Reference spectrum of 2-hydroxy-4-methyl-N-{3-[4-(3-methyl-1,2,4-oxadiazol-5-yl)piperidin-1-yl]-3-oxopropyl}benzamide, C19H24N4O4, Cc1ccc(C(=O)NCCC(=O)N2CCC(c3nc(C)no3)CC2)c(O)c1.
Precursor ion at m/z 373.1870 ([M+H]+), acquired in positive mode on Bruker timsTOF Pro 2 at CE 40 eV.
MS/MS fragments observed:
{107.0498, 3} / {112.0765, 3} / {135.0449, 100} / {164.0716, 4} / {168.1139, 41} / {194.0928, 6} / {206.0816, 4} / {210.1247, 8} / {222.1245, 62} / {239.1507, 16}
